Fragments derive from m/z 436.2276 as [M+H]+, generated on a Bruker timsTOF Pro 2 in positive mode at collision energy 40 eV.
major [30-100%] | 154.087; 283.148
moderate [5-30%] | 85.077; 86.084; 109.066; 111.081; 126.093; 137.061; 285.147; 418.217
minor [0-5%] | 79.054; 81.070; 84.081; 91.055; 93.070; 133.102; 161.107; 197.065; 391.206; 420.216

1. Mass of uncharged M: 435.2192
2. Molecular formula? C22H33N3O4S
3. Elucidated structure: CCC(C)c1ccc(S(=O)(=O)N2CCN(C(=O)CCC3(C)CCC(=O)N3)CC2)cc1
4. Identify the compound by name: 5-(3-{4-[4-(butan-2-yl)benzenesulfonyl]piperazin-1-yl}-3-oxopropyl)-5-methylpyrrolidin-2-one
